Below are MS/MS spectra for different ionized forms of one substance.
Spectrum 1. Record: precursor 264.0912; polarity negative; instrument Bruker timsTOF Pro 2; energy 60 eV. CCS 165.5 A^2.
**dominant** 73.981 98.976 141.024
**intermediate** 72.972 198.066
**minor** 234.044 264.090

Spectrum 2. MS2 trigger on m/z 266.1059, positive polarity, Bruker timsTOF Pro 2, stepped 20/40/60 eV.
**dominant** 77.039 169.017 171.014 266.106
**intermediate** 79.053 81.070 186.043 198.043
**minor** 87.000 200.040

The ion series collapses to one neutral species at 265.0985 from 264.0912 as [M-H]-, 265.0986 from 266.1059 as [M+H]+.
Question: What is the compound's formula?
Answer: C13H16ClN3O
Question: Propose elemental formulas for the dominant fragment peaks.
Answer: from the [M+H]+ precursor, 198.043 C8H9ClN3O+, 186.043 C7H9ClN3O+, 169.017 C7H6ClN2O+, 81.070 C6H9+, 77.039 C6H5+
Question: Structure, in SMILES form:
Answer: O=C(c1[nH]nc(C2CC2)c1Cl)N1CC2CCC1C2
